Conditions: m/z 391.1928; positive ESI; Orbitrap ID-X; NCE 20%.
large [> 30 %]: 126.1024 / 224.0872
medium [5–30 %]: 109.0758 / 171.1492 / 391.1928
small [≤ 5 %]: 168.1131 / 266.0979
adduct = [M+H]+
candidate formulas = C23H23FN4O (-0.2 ppm), C15H25ClF2N8 (-0.9 ppm), C12H32Cl2N8S (+1.9 ppm), C26H22N4 (+2.8 ppm), C18H32ClN2O3P (+4.1 ppm); 48 CHNOPSFCl formulas within 5 ppm
formula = C23H23FN4O
fragments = 266.0979 C17H13FNO+, 224.0872 C15H11FN+, 168.1131 C8H14N3O+, 126.1024 C6H12N3+, 109.0758 C6H9N2+
smiles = Cn1cc(CCNC(=O)CCc2c(-c3ccccc3)[nH]c3ccc(F)cc23)cn1
